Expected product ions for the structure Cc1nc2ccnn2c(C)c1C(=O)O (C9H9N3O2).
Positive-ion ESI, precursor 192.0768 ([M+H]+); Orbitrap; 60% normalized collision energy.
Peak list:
m/z|Rel. Int.
53.0383|1.00
80.0491|0.90
108.0552|0.84
67.0174|0.59
42.0336|0.50
119.0600|0.40
146.0709|0.35
174.0661|0.30
68.0491|0.26
81.0569|0.25
81.0443|0.25
78.0334|0.20
92.0491|0.20
69.0443|0.19
65.0382|0.18
